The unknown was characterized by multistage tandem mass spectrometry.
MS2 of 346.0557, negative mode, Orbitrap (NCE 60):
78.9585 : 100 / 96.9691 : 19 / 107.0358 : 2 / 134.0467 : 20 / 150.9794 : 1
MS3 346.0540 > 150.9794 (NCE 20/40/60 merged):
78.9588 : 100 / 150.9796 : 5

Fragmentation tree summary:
C10H13N5O7P- -(C7H9N5O2)-> C3H4O5P-
{"adduct": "[M-H]-", "formula": "C10H14N5O7P", "class": "Nucleosides, nucleotides, and analogues > Purine nucleotides > Purine ribonucleotides", "np_class": "Carbohydrates; Nucleosides", "smiles": "n1(C2OC(COP(=O)(O)O)C(O)C2O)cnc2c(N)ncnc21", "name": "5'-adenylic acid", "reported_from": "Homo sapiens, Caenorhabditis elegans, Phaseolus vulgaris, Arabidopsis thaliana"}
